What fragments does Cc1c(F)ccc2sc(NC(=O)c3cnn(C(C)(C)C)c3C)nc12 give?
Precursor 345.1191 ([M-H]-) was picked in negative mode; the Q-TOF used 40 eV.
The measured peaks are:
181.024;999 <C8H6FN2S->, 289.057;282 <C13H10FN4OS->, 81.046;194 <C4H5N2->, 345.119;68 <C17H18FN4OS->, 180.015;42 <C8H5FN2S->, 137.109;37 <C8H13N2->
